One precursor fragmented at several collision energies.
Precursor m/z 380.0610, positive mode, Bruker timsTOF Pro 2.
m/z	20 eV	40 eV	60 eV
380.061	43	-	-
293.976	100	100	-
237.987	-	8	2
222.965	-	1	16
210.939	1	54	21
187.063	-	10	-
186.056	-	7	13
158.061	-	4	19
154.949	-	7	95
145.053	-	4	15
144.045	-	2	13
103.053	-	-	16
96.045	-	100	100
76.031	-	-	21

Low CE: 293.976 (C12H9BrNO3+) most intense. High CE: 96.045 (C5H6NO+) most intense.
Adduct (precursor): [M+H]+. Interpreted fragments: 293.976 C12H9BrNO3+; 222.965 C9H6BrNO+; 210.939 C8H4BrO2+; 187.063 C11H9NO2+; 186.056 C11H8NO2+; 158.061 C10H8NO+; 154.949 C6H4Br+; 96.045 C5H6NO+. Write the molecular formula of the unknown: C16H18BrN3O3. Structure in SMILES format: Cc1cc(COc2ccc(C(=O)N3CCC(N)C3)cc2Br)no1.
